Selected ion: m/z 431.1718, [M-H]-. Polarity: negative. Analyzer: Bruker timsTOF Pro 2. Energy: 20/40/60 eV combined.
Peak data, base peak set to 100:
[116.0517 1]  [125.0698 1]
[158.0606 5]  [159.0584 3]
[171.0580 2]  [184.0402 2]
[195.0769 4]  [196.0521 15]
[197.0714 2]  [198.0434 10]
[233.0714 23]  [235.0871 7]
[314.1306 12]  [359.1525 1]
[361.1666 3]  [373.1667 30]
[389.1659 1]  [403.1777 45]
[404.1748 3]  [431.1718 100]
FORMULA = C24H24N4O4
SMILES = CC(=O)N1CC(NC(=O)C23CCC(=O)N2c2ccccc2C(=O)N3Cc2ccccc2)C1
